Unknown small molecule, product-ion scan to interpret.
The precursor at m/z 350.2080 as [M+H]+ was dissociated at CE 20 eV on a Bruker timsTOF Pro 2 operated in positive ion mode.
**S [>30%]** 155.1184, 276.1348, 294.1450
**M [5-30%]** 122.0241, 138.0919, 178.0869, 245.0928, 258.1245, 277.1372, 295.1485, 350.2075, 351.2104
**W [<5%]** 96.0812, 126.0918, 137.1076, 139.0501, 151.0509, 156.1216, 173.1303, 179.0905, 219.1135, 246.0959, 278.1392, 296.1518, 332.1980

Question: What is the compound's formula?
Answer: C18H27N3O4
Question: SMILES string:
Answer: CNC(=O)CC1(O)CCCN(C(=O)c2cccnc2OCC(C)C)C1
